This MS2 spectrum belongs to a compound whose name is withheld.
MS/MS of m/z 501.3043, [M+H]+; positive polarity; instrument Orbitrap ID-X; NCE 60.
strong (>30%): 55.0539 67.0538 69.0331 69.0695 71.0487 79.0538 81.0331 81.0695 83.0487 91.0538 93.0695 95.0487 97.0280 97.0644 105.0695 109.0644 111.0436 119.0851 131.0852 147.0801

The [M+H]+ assignment implies a neutral mass of 501.3043 - 1.0073 = 500.2970 Da.
69 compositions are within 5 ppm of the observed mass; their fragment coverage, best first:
C23H36N10O3 -0.3 ppm, 100%
C30H44O4S +2.0 ppm, 100%
C22H40N6O7 +2.4 ppm, 100%
C26H44O9 -3.0 ppm, 100%
Result: C26H44O9 (-3.0 ppm, RDBE 5). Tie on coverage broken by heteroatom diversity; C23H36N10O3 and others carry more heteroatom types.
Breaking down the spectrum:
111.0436 C6H7O2+, loss of C20H38O7
105.0695 C8H9+, loss of C18H36O9
97.0644 C6H9O+, loss of C20H36O8
95.0487 C6H7O+, loss of C20H38O8
93.0695 C7H9+, loss of C19H36O9
83.0487 C5H7O+, loss of C21H38O8
81.0331 C5H5O+, loss of C21H40O8
79.0538 C6H7+, loss of C20H38O9
69.0331 C4H5O+, loss of C22H40O8
Bond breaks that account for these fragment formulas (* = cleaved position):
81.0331 *CC(C)=CC(*)=O
Identity: Mupirocin, C26H44O9, structure CC(=CC(=O)OCCCCCCCCC(=O)O)CC1OCC(CC2OC2C(C)C(C)O)C(O)C1O.
Metabolite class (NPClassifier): Polyketides / Linear polyketides
Source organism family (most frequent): Pseudomonadaceae
